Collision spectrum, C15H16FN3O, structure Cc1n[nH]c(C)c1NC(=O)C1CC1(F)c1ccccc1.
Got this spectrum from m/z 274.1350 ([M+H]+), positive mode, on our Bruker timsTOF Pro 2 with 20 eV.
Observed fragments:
Mz = 274.1359 | int = 100.0 | annotation = C15H17FN3O+ / Mz = 254.1293 | int = 55.2 | annotation = C15H16N3O+ / Mz = 237.1031 | int = 3.0 | annotation = C15H13N2O+ / Mz = 226.1345 | int = 14.5 / Mz = 213.1029 | int = 3.0 / Mz = 209.1081 | int = 2.2 / Mz = 160.0761 | int = 5.8 | annotation = C10H10NO+ / Mz = 158.0610 | int = 2.7 | annotation = C10H8NO+ / Mz = 143.0499 | int = 2.8 | annotation = C10H7O+ / Mz = 138.0668 | int = 5.2 | annotation = C6H8N3O+ / Mz = 117.0705 | int = 3.7 / Mz = 115.0545 | int = 2.9 | annotation = C9H7+ / Mz = 110.0721 | int = 10.1 / Mz = 95.0611 | int = 3.9
CCS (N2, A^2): 169.2
